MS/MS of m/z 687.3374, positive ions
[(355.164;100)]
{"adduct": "[2M+Na]+", "neutral_mass": "332.1736", "formula": "C18H24N2O4", "fragments": "355.164 C18H24N2NaO4+", "instrument": "Bruker timsTOF Pro 2", "collision_energy": "20 eV", "ccs": "241.0"}
